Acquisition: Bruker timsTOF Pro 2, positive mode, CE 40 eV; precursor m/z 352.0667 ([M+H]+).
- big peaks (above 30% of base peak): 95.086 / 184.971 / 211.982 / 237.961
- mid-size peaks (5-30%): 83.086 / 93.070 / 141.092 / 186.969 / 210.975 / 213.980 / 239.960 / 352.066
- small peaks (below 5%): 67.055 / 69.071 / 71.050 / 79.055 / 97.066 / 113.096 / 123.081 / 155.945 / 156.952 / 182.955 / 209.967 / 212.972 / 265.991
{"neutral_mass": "351.0582", "precursor_ion": "C15H19BrN3O2+", "fragments": "237.961 C8H5BrN3O+, 211.982 C7H7BrN3+, 141.092 C8H13O2+, 95.086 C7H11+, 83.086 C6H11+", "formula": "C15H18BrN3O2", "rdbe": "8", "groups": "amide; pyridine; imidazole; aryl bromide", "smiles": "CCC1CC(C(=O)Nc2cnc3c(Br)cccn23)CCO1"}
